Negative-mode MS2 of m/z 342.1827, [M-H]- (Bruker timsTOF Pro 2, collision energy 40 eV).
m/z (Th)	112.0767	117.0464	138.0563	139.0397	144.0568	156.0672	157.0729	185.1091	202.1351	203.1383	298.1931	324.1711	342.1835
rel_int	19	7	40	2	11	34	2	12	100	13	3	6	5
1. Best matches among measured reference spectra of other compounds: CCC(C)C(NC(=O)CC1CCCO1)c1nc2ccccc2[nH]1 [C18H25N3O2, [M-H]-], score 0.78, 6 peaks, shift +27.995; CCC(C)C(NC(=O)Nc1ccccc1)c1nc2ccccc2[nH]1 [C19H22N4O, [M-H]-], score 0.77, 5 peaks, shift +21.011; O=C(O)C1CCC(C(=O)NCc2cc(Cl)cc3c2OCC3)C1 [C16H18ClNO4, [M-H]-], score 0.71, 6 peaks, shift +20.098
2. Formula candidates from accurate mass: C19H25N3O3 (+1.1 ppm), C9H26FN9O2S (-4.2 ppm), C19H28ClF2N (+6.2 ppm), C12H30N3O6P (+8.0 ppm); 38 CHNOPSFCl formulas within 10 ppm
3. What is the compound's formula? C19H25N3O3
4. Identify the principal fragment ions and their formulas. 202.1351 C12H16N3-; 156.0672 C7H10NO3-; 138.0563 C7H8NO2-
5. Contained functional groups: carboxylic acid; amide; benzene ring; imidazole
6. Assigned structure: CCC(C)C(NC(=O)C1CCC(C(=O)O)C1)c1nc2ccccc2[nH]1
